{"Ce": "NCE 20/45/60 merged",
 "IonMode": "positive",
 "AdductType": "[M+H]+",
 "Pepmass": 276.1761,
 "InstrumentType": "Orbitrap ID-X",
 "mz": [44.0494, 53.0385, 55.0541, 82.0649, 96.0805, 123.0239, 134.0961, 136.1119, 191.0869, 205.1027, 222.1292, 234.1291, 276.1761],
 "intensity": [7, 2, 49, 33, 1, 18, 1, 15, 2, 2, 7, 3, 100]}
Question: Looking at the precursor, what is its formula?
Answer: C17H23FNO+
Question: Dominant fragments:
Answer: 222.1292 C13H17FNO+, 136.1119 C9H14N+, 123.0239 C7H4FO+, 82.0649 C5H8N+, 55.0541 C4H7+
Question: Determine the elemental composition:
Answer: C17H22FNO
Question: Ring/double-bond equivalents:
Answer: 7
Question: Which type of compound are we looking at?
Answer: Organooxygen compounds / Carbonyl compounds
Question: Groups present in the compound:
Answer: ketone; tertiary amine; benzene ring; piperidine; aryl fluoride
Question: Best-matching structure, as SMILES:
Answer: C1CC1CN1CCC(CC(=O)c2ccc(F)cc2)CC1
